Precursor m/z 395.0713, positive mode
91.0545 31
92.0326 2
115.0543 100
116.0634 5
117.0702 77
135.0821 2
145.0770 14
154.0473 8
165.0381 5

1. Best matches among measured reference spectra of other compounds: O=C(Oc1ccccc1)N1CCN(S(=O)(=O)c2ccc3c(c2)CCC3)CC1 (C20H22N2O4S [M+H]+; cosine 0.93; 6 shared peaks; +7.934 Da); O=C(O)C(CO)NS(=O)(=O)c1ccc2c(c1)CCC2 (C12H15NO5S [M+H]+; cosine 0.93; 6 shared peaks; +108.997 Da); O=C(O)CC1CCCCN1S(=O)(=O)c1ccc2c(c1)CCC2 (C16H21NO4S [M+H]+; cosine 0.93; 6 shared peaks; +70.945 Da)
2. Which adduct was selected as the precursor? [M+H]+
3. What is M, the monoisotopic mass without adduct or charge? 394.0633
4. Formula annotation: C15H17F3N2O3S2
5. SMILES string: O=C(NCC(F)(F)F)C1CSCN1S(=O)(=O)c1ccc2c(c1)CCC2
6. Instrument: Bruker timsTOF Pro 2
7. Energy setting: 60 eV
8. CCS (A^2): 189.7
